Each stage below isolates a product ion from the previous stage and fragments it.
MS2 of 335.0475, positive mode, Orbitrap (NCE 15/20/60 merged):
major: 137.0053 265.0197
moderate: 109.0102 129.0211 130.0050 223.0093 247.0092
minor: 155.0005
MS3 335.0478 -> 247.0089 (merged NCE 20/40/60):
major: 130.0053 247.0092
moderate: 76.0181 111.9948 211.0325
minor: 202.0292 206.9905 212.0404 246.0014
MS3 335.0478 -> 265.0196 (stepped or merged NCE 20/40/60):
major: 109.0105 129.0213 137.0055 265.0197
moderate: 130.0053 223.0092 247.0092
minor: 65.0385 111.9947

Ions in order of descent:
C13H12ClN6OS+ -(CH4N4O)-> C12H8ClN2S+
C13H12ClN6OS+ -(CH2N4)-> C12H10ClN2OS+
Give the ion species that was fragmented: [M+H]+
Elemental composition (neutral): C13H11ClN6OS
Output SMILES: O=C(CC(c1ccsc1)n1cnnn1)Nc1ccc(Cl)cn1
